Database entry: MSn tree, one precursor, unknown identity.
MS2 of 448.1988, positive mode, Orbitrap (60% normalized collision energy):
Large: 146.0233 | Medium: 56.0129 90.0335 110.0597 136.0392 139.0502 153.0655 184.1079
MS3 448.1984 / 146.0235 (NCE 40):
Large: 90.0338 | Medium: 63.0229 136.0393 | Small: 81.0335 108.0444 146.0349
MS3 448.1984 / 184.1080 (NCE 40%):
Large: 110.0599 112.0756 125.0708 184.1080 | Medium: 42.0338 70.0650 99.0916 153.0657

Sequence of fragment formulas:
C24H26N5O4+, minus C16H22N4O2 gives C8H4NO2+
C24H26N5O4+, minus C16H12N2O2 gives C8H14N3O2+
Q: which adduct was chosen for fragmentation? [M+H]+. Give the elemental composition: C24H25N5O4. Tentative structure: CN1C(=O)NC2(CCN(C(=O)Nc3cccc(C(=O)N4CCc5ccccc54)c3)CC2)C1=O.
